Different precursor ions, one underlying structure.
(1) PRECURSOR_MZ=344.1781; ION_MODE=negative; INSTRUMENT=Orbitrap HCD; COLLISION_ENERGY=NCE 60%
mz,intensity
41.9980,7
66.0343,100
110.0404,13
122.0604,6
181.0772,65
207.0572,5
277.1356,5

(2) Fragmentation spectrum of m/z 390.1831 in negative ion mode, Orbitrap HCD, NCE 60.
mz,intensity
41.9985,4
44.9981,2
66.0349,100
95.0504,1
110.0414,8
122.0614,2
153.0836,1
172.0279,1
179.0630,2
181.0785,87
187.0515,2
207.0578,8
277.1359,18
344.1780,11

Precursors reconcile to 345.1854 from 344.1781 as [M-H]-; 345.1849 from 390.1831 as [M+HCOO]-.
Formula	C19H24FN3O2
Fragments	from the [M+HCOO]- precursor, 344.1780 C19H23FN3O2-, 277.1359 C15H18FN2O2-, 181.0785 C9H10FN2O-, 110.0414 C6H5FN-, 66.0349 C4H4N-
Smiles	CC(C)CC(C(=O)Nc1ccc(F)c(C(=O)N(C)C)c1)n1cccc1
